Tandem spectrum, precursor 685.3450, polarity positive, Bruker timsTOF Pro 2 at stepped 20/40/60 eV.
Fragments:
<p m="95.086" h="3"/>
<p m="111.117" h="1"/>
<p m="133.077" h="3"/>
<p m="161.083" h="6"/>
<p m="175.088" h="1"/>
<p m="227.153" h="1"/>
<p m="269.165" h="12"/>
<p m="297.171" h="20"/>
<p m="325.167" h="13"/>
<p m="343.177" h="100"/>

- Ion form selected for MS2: [2M+H]+
- Which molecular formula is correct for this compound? C18H22N4O3
- State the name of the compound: 1-({[3-(1H-1,2,3-triazol-1-yl)phenyl]carbamoyl}methyl)cycloheptane-1-carboxylic acid
- Write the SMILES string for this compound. O=C(CC1(C(=O)O)CCCCCC1)Nc1cccc(-n2ccnn2)c1
